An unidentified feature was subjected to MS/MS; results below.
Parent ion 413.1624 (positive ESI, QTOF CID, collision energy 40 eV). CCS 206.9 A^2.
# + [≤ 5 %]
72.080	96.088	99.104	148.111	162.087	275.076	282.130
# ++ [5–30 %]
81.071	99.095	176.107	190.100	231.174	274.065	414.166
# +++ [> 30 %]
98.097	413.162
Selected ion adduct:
[M+Na]+
Monoisotopic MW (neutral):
390.1726
Peak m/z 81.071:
C6H9+
From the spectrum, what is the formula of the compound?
C19H26N4O3S
Compound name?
N-(1-{5-[4-methyl-2-(oxan-3-yl)-1,3-thiazol-5-yl]-1,2,4-oxadiazol-3-yl}cyclohexyl)acetamide
Which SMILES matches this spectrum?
CC(=O)NC1(c2noc(-c3sc(C4CCCOC4)nc3C)n2)CCCCC1
